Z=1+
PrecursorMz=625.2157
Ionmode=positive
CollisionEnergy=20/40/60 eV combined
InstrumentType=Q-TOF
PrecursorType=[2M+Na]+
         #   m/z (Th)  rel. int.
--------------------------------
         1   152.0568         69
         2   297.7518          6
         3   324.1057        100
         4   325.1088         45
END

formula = C14H20FNO3S
